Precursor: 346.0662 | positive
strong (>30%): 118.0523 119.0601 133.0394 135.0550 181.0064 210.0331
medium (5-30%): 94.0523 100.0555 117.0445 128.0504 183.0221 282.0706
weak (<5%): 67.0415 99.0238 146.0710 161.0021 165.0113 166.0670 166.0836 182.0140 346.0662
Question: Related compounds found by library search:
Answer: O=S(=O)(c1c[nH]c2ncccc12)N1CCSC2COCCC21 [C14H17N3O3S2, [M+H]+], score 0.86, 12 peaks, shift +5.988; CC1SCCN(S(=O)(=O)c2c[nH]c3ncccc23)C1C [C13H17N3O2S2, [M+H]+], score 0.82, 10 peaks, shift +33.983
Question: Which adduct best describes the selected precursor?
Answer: [M+H]+
Question: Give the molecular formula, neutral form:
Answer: C13H13F2N3O4S
Question: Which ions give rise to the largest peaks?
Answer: 181.0064 C7H5N2O2S+; 119.0601 C7H7N2+; 118.0523 C7H6N2+
Question: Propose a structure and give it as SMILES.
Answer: N1(S(=O)(=O)c2c[nH]c3ncccc23)CCC(F)(F)C(C(=O)O)C1
Question: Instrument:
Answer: Orbitrap ID-X
Question: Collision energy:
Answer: NCE 45%
